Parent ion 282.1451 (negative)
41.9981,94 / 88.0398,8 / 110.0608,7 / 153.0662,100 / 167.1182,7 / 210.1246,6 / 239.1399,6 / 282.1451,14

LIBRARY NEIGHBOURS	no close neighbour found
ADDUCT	[M-H]-
FORMULA	C13H21N3O4
FRAGMENTS	167.1182 C9H15N2O-; 153.0662 C7H9N2O2-; 110.0608 C6H8NO-; 88.0398 C3H6NO2-; 41.9981 CNO-
DIAGNOSTIC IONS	41.9981 = cyanate
RDBE	5
SMILES	C1(=O)NC2(CCCC2)C(=O)N1CCCNC(=O)COC
INSTRUMENT	Orbitrap ID-X
COLLISION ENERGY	NCE 45%
